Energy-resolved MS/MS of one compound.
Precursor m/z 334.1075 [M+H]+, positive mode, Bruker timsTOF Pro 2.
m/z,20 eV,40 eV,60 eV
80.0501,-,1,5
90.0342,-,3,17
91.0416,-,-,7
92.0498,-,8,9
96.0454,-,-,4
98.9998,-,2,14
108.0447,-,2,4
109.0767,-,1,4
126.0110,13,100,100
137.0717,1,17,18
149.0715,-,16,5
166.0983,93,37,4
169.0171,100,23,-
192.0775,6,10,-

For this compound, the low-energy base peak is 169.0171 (C7H6ClN2O+) and the high-energy base peak is 126.0110 (C6H5ClN+).
Fragments: 169.0171 C7H6ClN2O+; 166.0983 C8H12N3O+; 149.0715 C8H9N2O+; 137.0717 C7H9N2O+; 126.0110 C6H5ClN+; 90.0342 C6H4N+
Formula: C15H16ClN5O2
Smiles: Cn1cnc2c(c1=O)CCN(C(=O)NCc1ccc(Cl)cn1)C2
